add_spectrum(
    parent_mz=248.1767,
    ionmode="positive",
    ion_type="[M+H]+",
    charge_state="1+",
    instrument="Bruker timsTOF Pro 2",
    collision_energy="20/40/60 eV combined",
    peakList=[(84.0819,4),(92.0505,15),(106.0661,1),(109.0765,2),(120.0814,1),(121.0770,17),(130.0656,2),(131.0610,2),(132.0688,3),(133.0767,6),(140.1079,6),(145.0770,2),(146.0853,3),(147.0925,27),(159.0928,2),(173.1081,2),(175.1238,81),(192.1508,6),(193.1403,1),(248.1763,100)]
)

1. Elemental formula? C14H21N3O
2. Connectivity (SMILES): CCC(=O)NC1CCCN(c2cccc(C)n2)C1
3. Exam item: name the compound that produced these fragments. N-[1-(6-methylpyridin-2-yl)piperidin-3-yl]propanamide
